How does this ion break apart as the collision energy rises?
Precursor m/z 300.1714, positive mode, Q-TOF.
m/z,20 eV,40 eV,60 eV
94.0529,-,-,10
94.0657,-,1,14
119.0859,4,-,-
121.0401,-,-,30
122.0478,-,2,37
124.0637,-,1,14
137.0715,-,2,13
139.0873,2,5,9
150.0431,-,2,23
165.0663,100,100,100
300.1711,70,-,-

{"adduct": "[M+H]+", "formula": "C17H21N3O2", "name": "1-(1,4-dimethyl-6-oxo-1,6-dihydropyridin-3-yl)-3-[2-(4-methylphenyl)ethyl]urea", "smiles": "Cc1ccc(CCNC(=O)Nc2cn(C)c(=O)cc2C)cc1"}
